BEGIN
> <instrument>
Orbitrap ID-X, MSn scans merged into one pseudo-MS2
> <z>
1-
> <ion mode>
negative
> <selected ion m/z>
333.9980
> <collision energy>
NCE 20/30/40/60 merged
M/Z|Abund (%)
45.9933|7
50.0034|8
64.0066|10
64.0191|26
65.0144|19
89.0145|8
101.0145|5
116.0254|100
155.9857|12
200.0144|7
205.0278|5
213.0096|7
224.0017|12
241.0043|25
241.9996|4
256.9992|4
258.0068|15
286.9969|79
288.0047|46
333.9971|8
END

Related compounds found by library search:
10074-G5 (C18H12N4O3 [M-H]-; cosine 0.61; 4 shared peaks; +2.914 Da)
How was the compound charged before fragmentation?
[M-H]-
Formula:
C12H6ClN5O5
Annotate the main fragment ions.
288.0047 C12H5ClN4O3-, 286.9969 C12H4ClN4O3-, 116.0254 C6H2N3-
Neutral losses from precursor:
NO2 (a nitro radical) to 288.0047
What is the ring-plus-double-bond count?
12
Proposed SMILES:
O=[N+]([O-])c1cc(Nc2ccc3nonc3c2[N+](=O)[O-])ccc1Cl
Name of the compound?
HIF-2alpha-IN-3
